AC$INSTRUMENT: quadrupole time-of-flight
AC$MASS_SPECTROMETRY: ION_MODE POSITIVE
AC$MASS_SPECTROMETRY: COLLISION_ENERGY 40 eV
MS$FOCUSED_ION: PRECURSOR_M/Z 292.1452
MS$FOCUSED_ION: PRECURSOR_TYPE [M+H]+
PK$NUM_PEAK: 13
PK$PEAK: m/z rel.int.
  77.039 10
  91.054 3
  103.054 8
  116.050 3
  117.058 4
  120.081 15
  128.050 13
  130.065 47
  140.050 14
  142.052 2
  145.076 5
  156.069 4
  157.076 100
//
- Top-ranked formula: C18H17N3O
- Annotated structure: Cc1ccccc1NC(=O)Cn1cc(-c2ccccc2)cn1
- Compound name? N-(2-methylphenyl)-2-(4-phenyl-1H-pyrazol-1-yl)acetamide
